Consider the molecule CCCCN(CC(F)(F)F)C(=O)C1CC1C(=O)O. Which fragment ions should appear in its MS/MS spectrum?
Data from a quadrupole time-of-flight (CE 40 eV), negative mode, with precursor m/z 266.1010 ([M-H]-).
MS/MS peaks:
68.996 95
82.031 27
94.067 38
107.014 46
111.008 23
121.018 89
123.032 33
136.076 29
149.010 34
162.092 74
169.018 61
178.089 100
Ion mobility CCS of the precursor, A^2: 154.1
